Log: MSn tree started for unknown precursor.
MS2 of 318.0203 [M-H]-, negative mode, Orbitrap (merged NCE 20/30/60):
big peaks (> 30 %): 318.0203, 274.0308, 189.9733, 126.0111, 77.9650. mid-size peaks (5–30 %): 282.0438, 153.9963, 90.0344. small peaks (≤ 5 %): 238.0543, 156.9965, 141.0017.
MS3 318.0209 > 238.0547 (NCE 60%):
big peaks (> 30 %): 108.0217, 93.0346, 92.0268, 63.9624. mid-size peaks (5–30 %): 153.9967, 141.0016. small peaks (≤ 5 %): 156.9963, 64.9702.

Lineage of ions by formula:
C12H13ClNO5S- -(CHClO2)-> C11H12NO3S-
FORMULA	C12H14ClNO5S
SMILES	O=C(O)C1(O)CCCN(S(=O)(=O)c2ccccc2Cl)C1
